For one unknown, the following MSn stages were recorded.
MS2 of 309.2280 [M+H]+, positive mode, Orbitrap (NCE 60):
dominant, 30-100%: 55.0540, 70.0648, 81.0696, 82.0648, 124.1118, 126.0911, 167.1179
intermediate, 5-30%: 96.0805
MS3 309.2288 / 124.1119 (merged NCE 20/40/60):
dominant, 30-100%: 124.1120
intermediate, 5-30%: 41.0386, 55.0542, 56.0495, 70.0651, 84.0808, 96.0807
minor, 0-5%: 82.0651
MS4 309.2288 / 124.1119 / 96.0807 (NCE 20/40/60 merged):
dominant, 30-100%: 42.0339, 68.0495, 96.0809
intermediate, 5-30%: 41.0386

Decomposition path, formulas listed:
C16H29N4O2+, minus C8H15N3O2 gives C8H14N+, minus C2H4 gives C6H10N+
- Elemental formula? C16H28N4O2
- Connectivity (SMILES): NC(=O)CC1CCN(C(=O)NC2CCN(C3CC3)CC2)CC1
